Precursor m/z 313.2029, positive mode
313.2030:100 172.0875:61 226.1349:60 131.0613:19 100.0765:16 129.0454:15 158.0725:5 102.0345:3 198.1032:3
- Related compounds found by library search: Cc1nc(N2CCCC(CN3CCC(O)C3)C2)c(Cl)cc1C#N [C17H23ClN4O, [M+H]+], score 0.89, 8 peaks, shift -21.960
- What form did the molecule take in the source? [M+H]+
- Top-ranked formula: C18H24N4O
- Molecular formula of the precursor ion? C18H25N4O+
- Name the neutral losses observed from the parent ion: C4H9NO (morpholine) to 226.1349
- How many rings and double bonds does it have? 9
- In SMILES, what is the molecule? c1ccc2nc(N3CCCC(CN4CCOCC4)C3)cnc2c1
- Name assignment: 2-{3-[(morpholin-4-yl)methyl]piperidin-1-yl}quinoxaline
- Which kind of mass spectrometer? Bruker timsTOF Pro 2
- Energy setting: 20/40/60 eV combined
- CCS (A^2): 170.3
